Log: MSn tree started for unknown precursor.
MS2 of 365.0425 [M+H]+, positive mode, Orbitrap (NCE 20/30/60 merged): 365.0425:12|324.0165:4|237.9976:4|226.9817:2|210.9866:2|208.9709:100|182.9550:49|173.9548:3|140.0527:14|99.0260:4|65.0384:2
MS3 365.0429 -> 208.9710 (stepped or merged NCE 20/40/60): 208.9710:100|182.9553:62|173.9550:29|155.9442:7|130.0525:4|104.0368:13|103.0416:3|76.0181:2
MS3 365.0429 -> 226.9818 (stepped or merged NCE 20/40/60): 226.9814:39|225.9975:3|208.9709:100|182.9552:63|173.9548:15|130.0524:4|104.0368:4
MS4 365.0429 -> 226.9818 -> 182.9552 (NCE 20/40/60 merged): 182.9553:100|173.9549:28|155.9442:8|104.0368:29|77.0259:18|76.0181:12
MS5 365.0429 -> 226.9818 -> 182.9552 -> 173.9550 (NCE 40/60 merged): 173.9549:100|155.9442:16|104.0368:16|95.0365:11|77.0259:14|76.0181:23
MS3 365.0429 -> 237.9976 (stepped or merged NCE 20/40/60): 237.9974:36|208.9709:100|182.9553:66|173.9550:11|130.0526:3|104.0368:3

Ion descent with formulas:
C15H18BrN4S+ -(C7H12N2S)-> C8H6BrN2+
C15H18BrN4S+ -(C6H9NS)-> C9H9BrN3+
1. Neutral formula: C15H17BrN4S
2. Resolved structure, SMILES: Cc1nc(C)c(CCNCc2cn3ccc(Br)cc3n2)s1
